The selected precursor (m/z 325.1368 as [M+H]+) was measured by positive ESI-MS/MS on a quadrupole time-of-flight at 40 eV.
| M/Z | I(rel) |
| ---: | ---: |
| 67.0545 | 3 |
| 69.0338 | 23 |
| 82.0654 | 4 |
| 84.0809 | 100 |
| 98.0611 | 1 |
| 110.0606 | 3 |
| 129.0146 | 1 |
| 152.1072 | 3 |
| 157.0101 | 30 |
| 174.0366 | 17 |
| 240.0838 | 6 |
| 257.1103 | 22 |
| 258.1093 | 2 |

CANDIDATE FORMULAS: C16H18F2N2O3 (+3.0 ppm), C16H21FN2O2S (-3.9 ppm), C10H21ClN6O4 (-5.4 ppm), C11H21FN4O4S (+8.5 ppm); 49 CHNOPSFCl formulas within 10 ppm
FORMULA: C16H18F2N2O3
GROUPS: amide, phenol, benzene ring, piperidine, aryl fluoride
SMILES: O=C(NC1CCN(C(=O)C2CC2)CC1)c1c(F)ccc(O)c1F
